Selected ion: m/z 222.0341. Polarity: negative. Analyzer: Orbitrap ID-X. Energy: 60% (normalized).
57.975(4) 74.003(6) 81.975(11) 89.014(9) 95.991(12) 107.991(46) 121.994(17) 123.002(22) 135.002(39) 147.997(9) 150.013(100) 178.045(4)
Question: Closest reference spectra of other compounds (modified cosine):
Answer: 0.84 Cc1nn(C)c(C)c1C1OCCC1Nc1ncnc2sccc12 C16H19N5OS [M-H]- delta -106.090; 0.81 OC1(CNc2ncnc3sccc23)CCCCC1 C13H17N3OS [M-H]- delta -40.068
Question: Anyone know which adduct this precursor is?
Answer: [M-H]-
Question: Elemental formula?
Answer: C9H9N3O2S
Question: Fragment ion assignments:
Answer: 178.045 C8H8N3S-; 150.013 C6H4N3S-; 147.997 C6H2N3S-; 135.002 C6H3N2S-
Question: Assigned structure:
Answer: CC(Nc1ncnc2sccc12)C(=O)O
